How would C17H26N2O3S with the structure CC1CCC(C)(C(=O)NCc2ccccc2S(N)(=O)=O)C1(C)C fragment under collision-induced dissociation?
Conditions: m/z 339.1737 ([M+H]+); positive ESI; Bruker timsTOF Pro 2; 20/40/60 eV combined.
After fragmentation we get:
Intense, 30-100%: 125.1334 [C9H17+] | Moderate, 5-30%: 339.1743 [C17H27N2O3S+] / 187.0542 / 170.0277 [C7H8NO2S+] / 83.0858 [C6H11+] / 69.0703 [C5H9+] | Faint, 0-5%: 322.1474 [C17H24NO3S+] / 153.1284 [C10H17O+] / 134.0065
